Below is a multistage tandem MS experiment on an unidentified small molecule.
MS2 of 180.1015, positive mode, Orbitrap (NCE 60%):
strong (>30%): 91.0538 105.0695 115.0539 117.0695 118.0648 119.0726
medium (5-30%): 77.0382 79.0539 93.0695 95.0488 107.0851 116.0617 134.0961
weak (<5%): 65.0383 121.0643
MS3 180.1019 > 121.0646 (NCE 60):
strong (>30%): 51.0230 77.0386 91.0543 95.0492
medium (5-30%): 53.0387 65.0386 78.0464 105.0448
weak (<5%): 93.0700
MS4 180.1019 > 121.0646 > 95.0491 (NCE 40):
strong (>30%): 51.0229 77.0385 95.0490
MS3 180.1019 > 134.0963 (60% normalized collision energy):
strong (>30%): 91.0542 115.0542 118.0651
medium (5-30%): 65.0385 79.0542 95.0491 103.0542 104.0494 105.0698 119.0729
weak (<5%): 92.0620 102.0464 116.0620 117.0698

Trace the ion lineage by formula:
C10H14NO2+ -(C2H5NO)-> C8H9O+ -(C2H2)-> C6H7O+
C10H14NO2+ -(CH2O2)-> C9H12N+
PRECURSOR_TYPE:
[M+H]+
Which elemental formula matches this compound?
C10H13NO2
Resolved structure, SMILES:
Cc1ccc(CC(N)C(=O)O)cc1
